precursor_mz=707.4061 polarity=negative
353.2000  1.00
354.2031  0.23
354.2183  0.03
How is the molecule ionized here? [2M-H]-
Neutral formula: C20H26N4O2
Fragmentation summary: 353.2000 C20H25N4O2-
MS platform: Bruker timsTOF Pro 2
CE: 40 eV
CCS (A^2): 265.8
